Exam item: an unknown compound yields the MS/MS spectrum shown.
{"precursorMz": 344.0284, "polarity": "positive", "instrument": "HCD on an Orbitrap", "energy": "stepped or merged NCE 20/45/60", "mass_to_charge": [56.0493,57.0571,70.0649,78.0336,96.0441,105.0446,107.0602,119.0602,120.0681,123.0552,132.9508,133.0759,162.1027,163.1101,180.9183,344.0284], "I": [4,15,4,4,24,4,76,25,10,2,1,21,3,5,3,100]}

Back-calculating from [M+H]+, 344.0284 - 1.0073 yields a neutral mass of 343.0211 Da.
Searched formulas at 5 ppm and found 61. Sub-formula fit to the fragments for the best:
C12H14N3O3PS2 -0.9 ppm, 98%
C13H14ClN3O2S2 -1.4 ppm, 98%
C10H12ClF2N3O4S +1.8 ppm, 98%
C9H11ClFN3O8 -2.2 ppm, 95%
C9H12F2N3O5PS +2.3 ppm, 98%
Although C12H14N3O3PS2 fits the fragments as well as C13H14ClN3O2S2 does, the formula is C13H14ClN3O2S2 (-1.4 ppm, RDBE 8).
Explaining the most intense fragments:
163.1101 C9H13N3+, loss of C4H2ClO2S2
133.0759 C8H9N2+, loss of C5H6ClNO2S2
120.0681 C7H8N2+, loss of C6H7ClNO2S2
119.0602 C7H7N2+, loss of C6H8ClNO2S2
107.0602 C6H7N2+, loss of C7H8ClNO2S2
105.0446 C6H5N2+, loss of C7H10ClNO2S2
57.0571 C3H7N+, loss of C10H8ClN2O2S2
Correct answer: CN(C1CN(c2ccccn2)C1)S(=O)(=O)c1ccc(Cl)s1 with formula C13H14ClN3O2S2
Caveat: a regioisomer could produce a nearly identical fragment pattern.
